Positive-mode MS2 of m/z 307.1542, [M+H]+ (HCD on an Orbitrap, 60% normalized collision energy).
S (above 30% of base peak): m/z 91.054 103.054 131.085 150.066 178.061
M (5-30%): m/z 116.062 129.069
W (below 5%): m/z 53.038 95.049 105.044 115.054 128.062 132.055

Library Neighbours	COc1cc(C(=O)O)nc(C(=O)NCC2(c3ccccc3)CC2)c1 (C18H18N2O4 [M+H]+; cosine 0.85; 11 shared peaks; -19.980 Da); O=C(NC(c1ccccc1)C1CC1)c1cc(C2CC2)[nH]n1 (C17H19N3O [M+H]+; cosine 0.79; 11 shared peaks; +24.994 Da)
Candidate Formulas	C13H18F4N4 (+0.5 ppm), C10H22N6O3S (-1.6 ppm), C8H16F2N10O (-2.4 ppm), C18H18N4O (-3.7 ppm), C12H22F4O4 (+4.9 ppm); 14 CHNOPSFCl formulas within 5 ppm
Formula	C18H18N4O
Precursor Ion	C18H19N4O+
Smiles	c1ccccc1C1(NC(=O)c2ccnc3c2ncn3C)CCC1
